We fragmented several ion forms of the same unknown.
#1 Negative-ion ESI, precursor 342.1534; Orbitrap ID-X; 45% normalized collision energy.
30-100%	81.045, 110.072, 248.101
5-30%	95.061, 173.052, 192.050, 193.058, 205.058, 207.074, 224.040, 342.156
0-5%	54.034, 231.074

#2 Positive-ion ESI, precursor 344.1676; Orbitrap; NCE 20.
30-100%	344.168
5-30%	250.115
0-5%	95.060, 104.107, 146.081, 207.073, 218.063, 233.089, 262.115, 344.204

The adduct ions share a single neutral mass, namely 343.1607 from 342.1534 as [M-H]-; 343.1603 from 344.1676 as [M+H]+.
- Which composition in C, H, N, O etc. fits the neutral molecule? C18H19F2N5
- Can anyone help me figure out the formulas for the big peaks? from the [M+H]+ precursor, 250.115 C13H14F2N3+; 233.089 C13H11F2N2+; 207.073 C11H9F2N2+
- What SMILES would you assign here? Cc1cn[nH]c1CNC1CCc2nc(-c3ccc(F)cc3F)cn2C1
